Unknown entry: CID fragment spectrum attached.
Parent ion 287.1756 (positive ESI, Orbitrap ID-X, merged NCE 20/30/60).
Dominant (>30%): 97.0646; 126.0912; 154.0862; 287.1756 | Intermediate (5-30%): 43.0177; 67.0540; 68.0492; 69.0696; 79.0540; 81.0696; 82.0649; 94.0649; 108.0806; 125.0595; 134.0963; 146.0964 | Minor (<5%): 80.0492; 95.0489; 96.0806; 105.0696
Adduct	[M+H]+
Formula	C17H22N2O2
Smiles	O=C(N1CCc2ccccc2C1)C12CNCC1CCOC2
